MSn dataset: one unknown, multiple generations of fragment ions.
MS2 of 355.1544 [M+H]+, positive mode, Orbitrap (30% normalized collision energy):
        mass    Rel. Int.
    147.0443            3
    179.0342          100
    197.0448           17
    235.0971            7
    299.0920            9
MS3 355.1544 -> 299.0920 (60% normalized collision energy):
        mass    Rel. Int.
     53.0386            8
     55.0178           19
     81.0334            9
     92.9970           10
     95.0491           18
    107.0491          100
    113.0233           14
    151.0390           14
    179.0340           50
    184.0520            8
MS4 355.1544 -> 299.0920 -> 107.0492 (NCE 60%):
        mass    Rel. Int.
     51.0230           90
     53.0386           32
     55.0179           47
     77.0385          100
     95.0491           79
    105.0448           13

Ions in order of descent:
C21H23O5+ -(C4H8)-> C17H15O5+ -(C10H8O4)-> C7H7O+
1. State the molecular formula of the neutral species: C21H22O5
2. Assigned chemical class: Phenylpropanoids and polyketides > Flavonoids > Flavans
3. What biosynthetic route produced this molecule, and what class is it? Shikimates and Phenylpropanoids; Flavonoids
4. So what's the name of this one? Isoxanthohumol(Sophora)
5. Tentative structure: COc1cc(O)c(CC=C(C)C)c2c1C(=O)CC(c1ccc(O)cc1)O2
